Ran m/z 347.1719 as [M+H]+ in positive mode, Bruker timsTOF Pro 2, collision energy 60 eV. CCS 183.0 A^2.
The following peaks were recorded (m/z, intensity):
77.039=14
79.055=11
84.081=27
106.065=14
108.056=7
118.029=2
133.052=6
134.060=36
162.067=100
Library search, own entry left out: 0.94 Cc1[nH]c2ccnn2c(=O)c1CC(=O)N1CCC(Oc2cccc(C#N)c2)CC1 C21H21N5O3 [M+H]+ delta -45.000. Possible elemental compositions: C17H22N4O4 (+1.5 ppm), C15H24F2N4OS (+2.1 ppm), C19H29Cl2F (+4.6 ppm), C17H22F4N2O (-6.4 ppm), C13H28ClFN2O5 (-7.1 ppm); 54 CHNOPSFCl formulas within 10 ppm. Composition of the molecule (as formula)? C17H22N4O4. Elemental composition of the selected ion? C17H23N4O4+. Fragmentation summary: 162.067 C8H8N3O+; 134.060 C8H8NO+; 106.065 C7H8N+; 84.081 C5H10N+; 77.039 C6H5+. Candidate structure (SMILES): CCOC(=O)C1(NC(=O)Cc2c(C)[nH]c3ccnn3c2=O)CCCC1.
